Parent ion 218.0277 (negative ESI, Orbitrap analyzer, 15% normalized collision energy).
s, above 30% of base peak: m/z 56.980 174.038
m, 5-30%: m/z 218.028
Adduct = [M-H]-
Formula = C11H9NO2S
Fragments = 174.038 C10H8NS-
Neutral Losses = CO2 (carbon dioxide) to 174.038
Smiles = O=C(O)c1cnc(Cc2ccccc2)s1
